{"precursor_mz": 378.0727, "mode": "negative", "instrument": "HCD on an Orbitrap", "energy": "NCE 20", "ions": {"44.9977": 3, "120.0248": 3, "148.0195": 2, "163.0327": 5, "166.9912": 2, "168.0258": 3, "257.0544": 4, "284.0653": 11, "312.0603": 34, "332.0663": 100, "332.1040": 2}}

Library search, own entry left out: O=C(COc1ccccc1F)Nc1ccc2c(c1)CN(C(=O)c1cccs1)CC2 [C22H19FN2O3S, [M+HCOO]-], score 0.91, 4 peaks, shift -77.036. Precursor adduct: [M+HCOO]-. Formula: C16H13F2N3OS. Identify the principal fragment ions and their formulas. 332.0663 C16H12F2N3OS-; 312.0603 C16H11FN3OS-; 284.0653 C15H11FN3S-. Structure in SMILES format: Cn1nc(-c2cccs2)cc1C(=O)NCc1ccc(F)cc1F.
